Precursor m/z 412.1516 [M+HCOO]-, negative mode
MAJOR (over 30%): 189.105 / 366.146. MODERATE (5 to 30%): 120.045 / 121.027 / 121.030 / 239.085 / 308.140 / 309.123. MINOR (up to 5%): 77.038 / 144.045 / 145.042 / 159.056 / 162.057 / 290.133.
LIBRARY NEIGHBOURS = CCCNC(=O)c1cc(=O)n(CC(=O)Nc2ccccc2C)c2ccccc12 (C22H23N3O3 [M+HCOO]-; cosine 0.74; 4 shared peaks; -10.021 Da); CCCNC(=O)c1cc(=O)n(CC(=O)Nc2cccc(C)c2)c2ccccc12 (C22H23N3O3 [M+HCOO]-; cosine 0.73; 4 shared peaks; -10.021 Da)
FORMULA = C20H21N3O4
RDBE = 12
SMILES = O=C(N)COc1ccccc1C(=O)N1CCN(C(=O)c2ccccc2)CC1
INSTRUMENT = Bruker timsTOF Pro 2
COLLISION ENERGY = 20/40/60 eV combined
CCS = 198.3
